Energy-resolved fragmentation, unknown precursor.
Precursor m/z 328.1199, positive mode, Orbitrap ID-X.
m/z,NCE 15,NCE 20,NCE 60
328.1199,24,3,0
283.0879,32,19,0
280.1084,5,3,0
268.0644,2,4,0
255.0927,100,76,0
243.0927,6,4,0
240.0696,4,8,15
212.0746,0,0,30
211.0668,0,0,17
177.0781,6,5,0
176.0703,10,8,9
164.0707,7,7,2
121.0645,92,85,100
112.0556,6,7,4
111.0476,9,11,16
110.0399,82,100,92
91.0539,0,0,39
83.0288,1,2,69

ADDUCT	[M+H]+
FRAGMENTS	121.0645 C8H9O+, 91.0539 C7H7+
FORMULA	C16H14FN5O2
SMILES	COc1cccc(CNC(=O)c2nnn(-c3ccc(F)cc3)n2)c1
